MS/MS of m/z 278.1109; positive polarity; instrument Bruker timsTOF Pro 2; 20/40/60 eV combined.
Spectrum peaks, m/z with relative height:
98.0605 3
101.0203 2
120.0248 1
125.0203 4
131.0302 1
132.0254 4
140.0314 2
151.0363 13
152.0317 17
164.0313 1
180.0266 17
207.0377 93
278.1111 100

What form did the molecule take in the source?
[M+H]+
Which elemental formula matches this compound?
C14H13F2N3O
Assign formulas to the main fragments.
207.0377 C10H5F2N2O+
Which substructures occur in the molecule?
amide, benzene ring, pyrrolidine, pyrazole, aryl fluoride
What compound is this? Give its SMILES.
O=C(c1c[nH]nc1-c1c(F)cccc1F)N1CCCC1
Common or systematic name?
3-(2,6-difluorophenyl)-4-(pyrrolidine-1-carbonyl)-1H-pyrazole
